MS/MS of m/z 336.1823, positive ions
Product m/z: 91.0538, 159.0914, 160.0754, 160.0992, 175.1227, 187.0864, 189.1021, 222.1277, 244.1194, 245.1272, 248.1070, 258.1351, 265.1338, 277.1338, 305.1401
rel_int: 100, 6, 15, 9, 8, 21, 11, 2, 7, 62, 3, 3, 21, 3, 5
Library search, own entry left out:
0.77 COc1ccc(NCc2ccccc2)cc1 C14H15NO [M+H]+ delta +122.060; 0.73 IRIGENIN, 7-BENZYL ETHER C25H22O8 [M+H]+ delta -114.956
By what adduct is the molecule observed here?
[M+H]+
Empirical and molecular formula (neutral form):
C19H21N5O
Which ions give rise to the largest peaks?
245.1272 C12H15N5O+, 244.1194 C12H14N5O+, 91.0538 C7H7+
What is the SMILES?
Cc1ccc(Nc2n[nH]nc2C(=O)N(C)Cc2ccccc2)cc1C
MS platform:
Orbitrap ID-X
CE:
30% (normalized)
